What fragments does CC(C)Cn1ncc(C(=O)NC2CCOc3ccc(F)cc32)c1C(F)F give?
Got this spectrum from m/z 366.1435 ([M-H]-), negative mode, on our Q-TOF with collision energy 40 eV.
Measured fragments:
106.066;34% = C7H8N-
111.025;72% = C6H4FO-
117.027;25% = C4H3F2N2-
133.078;28% = C8H9N2-
138.011;77% = C5HFN3O-
138.036;36% = C7H5FNO-
151.057;27% = C9H8FO-
153.083;38% = C8H10FN2-
173.090;85% = C8H11F2N2-
241.029;19%
298.099;100% = C16H13FN3O2-
338.111;79% = C16H15F3N3O2-
CCS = 197.9
